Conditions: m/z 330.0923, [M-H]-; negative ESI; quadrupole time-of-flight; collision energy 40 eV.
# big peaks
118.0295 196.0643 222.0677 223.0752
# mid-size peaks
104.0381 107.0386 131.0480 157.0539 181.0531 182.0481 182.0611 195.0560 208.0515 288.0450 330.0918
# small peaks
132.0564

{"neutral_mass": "331.0991", "formula": "C16H17N3O3S", "rdbe": "10", "groups": "aniline nitrogen, nitrile, sulfonamide, benzene ring, pyridine", "name": "N-(4-cyano-6-methylpyridin-2-yl)-4-(propan-2-yloxy)benzene-1-sulfonamide", "smiles": "Cc1cc(C#N)cc(NS(=O)(=O)c2ccc(OC(C)C)cc2)n1"}
